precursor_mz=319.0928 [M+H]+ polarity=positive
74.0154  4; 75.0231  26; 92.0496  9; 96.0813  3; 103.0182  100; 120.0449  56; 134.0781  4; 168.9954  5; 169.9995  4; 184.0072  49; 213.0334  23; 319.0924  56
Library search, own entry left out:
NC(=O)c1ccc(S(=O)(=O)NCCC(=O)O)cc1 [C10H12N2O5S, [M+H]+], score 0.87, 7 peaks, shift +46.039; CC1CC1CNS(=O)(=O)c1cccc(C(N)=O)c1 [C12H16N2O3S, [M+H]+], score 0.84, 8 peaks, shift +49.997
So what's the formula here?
C13H16F2N2O3S
Which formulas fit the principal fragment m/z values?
213.0334 C8H9N2O3S+, 184.0072 C7H6NO3S+, 120.0449 C7H6NO+, 103.0182 C7H3O+, 75.0231 C6H3+
Double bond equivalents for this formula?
6
Canonical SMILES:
CC1(CC(F)F)CN(S(=O)(=O)c2ccc(C(N)=O)cc2)C1
Instrument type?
Bruker timsTOF Pro 2
Collision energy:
20/40/60 eV combined
Collision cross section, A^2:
166.9
